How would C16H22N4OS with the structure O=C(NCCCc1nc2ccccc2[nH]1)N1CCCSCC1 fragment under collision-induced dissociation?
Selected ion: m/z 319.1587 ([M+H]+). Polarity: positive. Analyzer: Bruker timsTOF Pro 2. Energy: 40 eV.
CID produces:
# >30%
159.0921 [C10H11N2+]; 202.0978 [C11H12N3O+]
# 5-30%
118.0689 [C5H12NS+]
# <5%
101.0425 [C5H9S+]; 131.0607 [C8H7N2+]
Ion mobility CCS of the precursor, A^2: 178.1
